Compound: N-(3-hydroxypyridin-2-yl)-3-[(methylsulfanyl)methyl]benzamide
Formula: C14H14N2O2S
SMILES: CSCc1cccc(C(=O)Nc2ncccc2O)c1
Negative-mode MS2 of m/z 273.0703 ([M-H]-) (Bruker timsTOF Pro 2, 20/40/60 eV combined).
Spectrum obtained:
# +++ [> 30 %]
135.020, 226.074, 273.070
# ++ [5–30 %]
155.074, 208.063
# + [≤ 5 %]
202.071, 258.046
Ion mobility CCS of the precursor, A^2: 166.7
